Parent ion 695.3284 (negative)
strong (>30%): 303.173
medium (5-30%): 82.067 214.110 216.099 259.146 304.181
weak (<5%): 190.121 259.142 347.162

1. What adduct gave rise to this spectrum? [2M-H]-
2. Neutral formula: C18H24N2O5
3. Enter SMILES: CC(C)CC(NC(=O)c1ccc(C(=O)O)cc1)C(=O)N1CCOCC1
4. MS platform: Bruker timsTOF Pro 2
5. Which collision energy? 60 eV
6. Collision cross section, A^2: 268.3
